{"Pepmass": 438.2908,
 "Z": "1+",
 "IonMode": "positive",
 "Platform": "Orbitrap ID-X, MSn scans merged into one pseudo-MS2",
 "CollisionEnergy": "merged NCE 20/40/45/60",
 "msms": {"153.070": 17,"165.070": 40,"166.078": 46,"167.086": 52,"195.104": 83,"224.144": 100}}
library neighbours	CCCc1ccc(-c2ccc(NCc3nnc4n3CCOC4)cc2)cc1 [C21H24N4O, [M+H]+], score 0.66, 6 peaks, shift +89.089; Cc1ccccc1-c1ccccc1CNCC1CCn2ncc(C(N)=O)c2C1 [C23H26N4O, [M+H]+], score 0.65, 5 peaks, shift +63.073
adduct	[M+H-H2O]+
formula	C30H37N3O
fragments	224.144 C16H18N+; 167.086 C13H11+; 166.078 C13H10+; 165.070 C13H9+; 153.070 C12H9+
groups	amide, primary amine, benzene ring, pyridine
smiles	CCCc1ccc(-c2ccc(N(CC(N)C(C)CC)C(=O)C3CC3c3ccccn3)cc2)cc1
name	(1R,2R)-2-PCCA
